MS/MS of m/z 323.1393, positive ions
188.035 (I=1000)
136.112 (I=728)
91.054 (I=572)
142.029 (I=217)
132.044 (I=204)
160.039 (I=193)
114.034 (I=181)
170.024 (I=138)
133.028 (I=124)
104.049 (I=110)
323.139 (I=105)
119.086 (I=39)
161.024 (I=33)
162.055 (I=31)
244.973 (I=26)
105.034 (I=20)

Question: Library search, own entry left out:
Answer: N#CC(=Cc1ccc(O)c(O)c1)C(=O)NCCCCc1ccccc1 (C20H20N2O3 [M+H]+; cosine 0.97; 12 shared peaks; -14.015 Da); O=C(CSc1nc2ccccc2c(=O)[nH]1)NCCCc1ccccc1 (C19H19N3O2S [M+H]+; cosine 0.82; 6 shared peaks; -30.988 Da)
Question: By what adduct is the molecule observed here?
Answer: [M+H]+
Question: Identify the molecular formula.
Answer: C19H18N2O3
Question: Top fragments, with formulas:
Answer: 188.035 C10H6NO3+; 136.112 C9H14N+; 91.054 C7H7+
Question: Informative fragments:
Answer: 91.054 = benzyl/tropylium
Question: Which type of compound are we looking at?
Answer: Phenylpropanoids and polyketides > Cinnamic acids and derivatives > Hydroxycinnamic acids and derivatives
Question: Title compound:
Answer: TYRPHOSTIN AG 555
Question: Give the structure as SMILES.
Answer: C(=O)(NCCCc1ccccc1)C(C#N)=Cc1ccc(O)c(O)c1
Question: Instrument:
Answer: Orbitrap ID-X
Question: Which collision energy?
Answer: stepped or merged NCE 20/30/60
